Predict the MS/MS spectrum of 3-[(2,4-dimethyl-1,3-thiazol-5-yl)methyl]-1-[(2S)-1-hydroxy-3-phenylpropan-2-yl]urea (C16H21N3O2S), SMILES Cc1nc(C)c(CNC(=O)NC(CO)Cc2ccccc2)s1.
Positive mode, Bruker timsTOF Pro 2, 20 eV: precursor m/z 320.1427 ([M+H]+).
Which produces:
+++ > 30 %: 114.038 [C5H8NS+]; 169.044 [C7H9N2OS+]; 320.143 [C16H22N3O2S+]
++ 5–30 %: 117.070 [C9H9+]; 126.038 [C6H8NS+]; 152.108 [C9H14NO+]
+ ≤ 5 %: 91.055 [C7H7+]
Collision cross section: 175.2
